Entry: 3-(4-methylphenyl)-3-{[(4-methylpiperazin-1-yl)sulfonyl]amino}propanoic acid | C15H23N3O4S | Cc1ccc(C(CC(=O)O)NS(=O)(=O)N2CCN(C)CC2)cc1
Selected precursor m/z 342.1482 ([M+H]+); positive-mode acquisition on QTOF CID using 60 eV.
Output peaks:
strong (30-100%): 121.065 101.108 93.070 91.055 77.039 | medium (5-30%): 99.092 97.077 | weak (0-5%): 117.071
